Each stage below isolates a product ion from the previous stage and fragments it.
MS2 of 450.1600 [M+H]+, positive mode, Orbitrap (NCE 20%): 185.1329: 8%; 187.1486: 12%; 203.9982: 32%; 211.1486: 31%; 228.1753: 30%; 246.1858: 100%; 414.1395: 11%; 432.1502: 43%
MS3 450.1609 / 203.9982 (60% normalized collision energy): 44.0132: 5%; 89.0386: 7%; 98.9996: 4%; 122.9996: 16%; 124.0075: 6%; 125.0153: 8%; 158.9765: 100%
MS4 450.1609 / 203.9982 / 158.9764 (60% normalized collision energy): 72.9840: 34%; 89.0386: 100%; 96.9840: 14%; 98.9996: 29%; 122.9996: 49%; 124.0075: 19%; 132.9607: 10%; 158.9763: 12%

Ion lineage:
C24H30Cl2NO3+, minus C16H22O2 gives C8H8Cl2NO+, minus CH3NO gives C7H5Cl2+
Formula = C24H29Cl2NO3
Name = Mevidalen
Smiles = C(O)C1Cc2c(CCC(C)(C)O)cccc2C(C)N1C(=O)Cc1c(Cl)cccc1Cl
